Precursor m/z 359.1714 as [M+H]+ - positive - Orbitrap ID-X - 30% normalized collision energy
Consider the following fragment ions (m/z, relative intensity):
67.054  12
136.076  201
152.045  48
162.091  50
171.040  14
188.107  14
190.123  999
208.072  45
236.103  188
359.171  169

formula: C18H22N4O4
smiles: COc1ccccc1N1CCC(NC(=O)c2cn(C)c(=O)[nH]c2=O)CC1
